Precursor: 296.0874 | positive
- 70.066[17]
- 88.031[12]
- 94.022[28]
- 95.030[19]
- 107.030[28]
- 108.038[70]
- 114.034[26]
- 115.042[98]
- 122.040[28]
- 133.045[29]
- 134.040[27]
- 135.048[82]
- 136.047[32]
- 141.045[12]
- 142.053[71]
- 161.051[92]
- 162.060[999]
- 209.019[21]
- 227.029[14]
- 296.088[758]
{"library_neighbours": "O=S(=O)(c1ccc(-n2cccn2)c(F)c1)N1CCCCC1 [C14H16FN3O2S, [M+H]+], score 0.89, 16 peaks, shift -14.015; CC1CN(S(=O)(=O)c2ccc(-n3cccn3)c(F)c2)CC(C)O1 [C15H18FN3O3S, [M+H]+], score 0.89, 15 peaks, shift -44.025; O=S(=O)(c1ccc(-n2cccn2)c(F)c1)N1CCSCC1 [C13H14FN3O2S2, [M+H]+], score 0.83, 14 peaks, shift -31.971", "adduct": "[M+H]+", "candidate_formulas": "C11H19FNO3PS (-2.1 ppm), C13H14FN3O2S (+3.6 ppm), C9H14FN3O7 (-4.9 ppm), C8H14F5N3OS (+8.0 ppm); 45 CHNOPSFCl formulas within 10 ppm", "formula": "C13H14FN3O2S", "fragments": "161.051 C9H6FN2+", "groups": "sulfonamide, benzene ring, pyrazole, aryl fluoride", "smiles": "CC1(NS(=O)(=O)c2ccc(-n3cccn3)c(F)c2)CC1", "instrument": "Bruker timsTOF Pro 2", "collision_energy": "20/40/60 eV combined"}
